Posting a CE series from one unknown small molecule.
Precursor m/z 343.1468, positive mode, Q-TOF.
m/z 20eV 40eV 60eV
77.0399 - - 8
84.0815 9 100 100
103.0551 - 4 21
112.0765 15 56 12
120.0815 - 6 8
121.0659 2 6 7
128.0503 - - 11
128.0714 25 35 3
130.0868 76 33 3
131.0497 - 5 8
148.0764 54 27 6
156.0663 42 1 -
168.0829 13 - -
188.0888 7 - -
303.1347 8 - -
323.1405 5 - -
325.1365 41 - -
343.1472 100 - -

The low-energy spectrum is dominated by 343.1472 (C16H21F2N2O4+), the high-energy spectrum by 84.0815 (C5H10N+).
ADDUCT	[M+H]+
FRAGMENTS	325.1365 C16H19F2N2O3+; 130.0868 C6H12NO2+; 128.0714 C6H10NO2+; 112.0765 C6H10NO+; 84.0815 C5H10N+
FORMULA	C16H20F2N2O4
SMILES	O=C(O)C1CCCN(C(=O)NCCc2ccccc2OC(F)F)C1
